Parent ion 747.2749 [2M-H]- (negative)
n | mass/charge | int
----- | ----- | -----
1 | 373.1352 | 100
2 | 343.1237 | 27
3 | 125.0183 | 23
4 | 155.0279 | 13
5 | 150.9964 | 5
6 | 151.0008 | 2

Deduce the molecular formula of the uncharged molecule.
C18H22N4O3S
Annotation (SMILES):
CN(C)C(=O)c1cccc(CCNC(=O)Nc2nc3c(s2)COCC3)c1
Instrument:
Bruker timsTOF Pro 2
Energy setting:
stepped 20/40/60 eV
CCS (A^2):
261.3
